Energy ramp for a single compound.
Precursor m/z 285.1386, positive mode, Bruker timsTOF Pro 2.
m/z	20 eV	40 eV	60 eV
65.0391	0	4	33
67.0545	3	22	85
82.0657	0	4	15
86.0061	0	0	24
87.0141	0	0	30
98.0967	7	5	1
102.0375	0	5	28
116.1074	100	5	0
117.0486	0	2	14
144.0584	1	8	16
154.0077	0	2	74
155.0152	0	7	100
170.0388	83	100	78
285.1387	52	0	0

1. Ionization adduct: [M+H]+
2. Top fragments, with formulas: 170.0388 C6H8N3OS+, 154.0077 C5H4N3OS+, 144.0584 C5H10N3S+, 116.1074 C6H14NO+, 82.0657 C5H8N+, 67.0545 C5H7+, 65.0391 C5H5+
3. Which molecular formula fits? C12H20N4O2S
4. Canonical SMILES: CC(C)c1nsc(NC(=O)N(C)CC2CC(O)C2)n1
